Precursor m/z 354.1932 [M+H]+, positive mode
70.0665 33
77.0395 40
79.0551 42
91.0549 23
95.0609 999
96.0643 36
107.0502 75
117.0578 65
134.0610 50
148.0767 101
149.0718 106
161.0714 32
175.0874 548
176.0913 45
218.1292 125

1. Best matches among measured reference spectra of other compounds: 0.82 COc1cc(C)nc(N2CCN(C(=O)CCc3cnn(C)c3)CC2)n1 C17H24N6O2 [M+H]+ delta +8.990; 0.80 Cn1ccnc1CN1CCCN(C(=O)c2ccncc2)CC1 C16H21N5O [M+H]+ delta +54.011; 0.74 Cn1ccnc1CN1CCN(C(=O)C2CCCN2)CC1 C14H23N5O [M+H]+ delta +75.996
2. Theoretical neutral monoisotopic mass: 353.1852
3. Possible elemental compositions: C10H25FN9O2P (+1.8 ppm), C19H23N5O2 (+2.1 ppm), C18H28ClN3O2 (-3.1 ppm), C11H28ClN9S (-5.0 ppm); 34 CHNOPSFCl formulas within 10 ppm
4. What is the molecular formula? C19H23N5O2
5. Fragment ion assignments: 218.1292 C12H16N3O+; 175.0874 C10H11N2O+; 149.0718 C8H9N2O+; 134.0610 C8H8NO+; 107.0502 C7H7O+; 95.0609 C5H7N2+; 77.0395 C6H5+; 70.0665 C4H8N+
6. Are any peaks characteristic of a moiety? 77.0395 = phenyl
7. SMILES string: Cc1ccc2oc(N3CCN(C(=O)CCc4cnn(C)c4)CC3)nc2c1
8. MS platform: Bruker timsTOF Pro 2
9. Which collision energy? 60 eV
10. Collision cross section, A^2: 180.3
